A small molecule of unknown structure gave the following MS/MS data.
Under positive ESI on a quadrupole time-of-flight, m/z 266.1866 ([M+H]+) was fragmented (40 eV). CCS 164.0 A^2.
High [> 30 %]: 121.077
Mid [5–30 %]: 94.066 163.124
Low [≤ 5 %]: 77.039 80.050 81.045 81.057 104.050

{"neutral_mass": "265.1790", "precursor_ion": "C14H24N3O2+", "fragments": "163.124 C10H15N2+; 121.077 C7H9N2+; 94.066 C6H8N+", "formula": "C14H23N3O2", "rdbe": "5", "groups": "amide; pyrazole", "smiles": "CCOCC(=O)NC1CCCc2cn(C(C)C)nc21", "name": "2-ethoxy-N-[2-(propan-2-yl)-4,5,6,7-tetrahydro-2H-indazol-7-yl]acetamide"}
